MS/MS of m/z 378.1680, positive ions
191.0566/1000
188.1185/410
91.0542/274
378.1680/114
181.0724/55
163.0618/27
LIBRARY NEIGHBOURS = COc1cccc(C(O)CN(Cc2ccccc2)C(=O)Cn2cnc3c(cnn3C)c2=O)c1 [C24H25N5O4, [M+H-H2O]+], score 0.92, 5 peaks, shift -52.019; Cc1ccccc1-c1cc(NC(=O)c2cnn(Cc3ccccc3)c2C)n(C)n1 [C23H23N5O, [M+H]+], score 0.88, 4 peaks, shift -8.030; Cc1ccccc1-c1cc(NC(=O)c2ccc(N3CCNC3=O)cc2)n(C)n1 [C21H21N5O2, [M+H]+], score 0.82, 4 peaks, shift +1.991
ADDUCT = [M+H]+
FORMULA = C19H19N7O2
FRAGMENTS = 191.0566 C8H7N4O2+, 188.1185 C11H14N3+, 91.0542 C7H7+
RDBE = 14
SMILES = Cc1cc(NC(=O)Cn2cnc3c(cnn3C)c2=O)n(Cc2ccccc2)n1
INSTRUMENT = Orbitrap ID-X
COLLISION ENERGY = NCE 20
